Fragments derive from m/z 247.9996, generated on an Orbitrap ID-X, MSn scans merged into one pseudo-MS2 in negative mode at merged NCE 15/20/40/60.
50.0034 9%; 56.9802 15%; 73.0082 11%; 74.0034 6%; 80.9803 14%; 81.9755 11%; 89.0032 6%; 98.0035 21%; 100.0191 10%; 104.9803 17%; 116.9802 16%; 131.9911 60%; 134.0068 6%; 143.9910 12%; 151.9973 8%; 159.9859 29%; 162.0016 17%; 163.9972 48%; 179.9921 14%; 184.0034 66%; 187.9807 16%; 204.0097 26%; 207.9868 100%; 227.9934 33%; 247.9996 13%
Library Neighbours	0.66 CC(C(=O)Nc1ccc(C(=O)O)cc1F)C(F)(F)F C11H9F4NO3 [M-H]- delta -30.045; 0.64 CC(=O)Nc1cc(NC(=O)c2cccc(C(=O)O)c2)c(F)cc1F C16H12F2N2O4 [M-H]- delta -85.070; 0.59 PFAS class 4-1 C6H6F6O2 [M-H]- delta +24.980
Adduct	[M-H]-
Neutral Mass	249.0071
Formula	C9H6F3NO2S
Neutral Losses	FH (hydrogen fluoride) to 227.9934; CO2 (carbon dioxide) to 204.0097
Rdbe	6
Groups	carboxylic acid; thiophene; trifluoromethyl
Smiles	O=C(O)c1cc2sccc2n1CC(F)(F)F
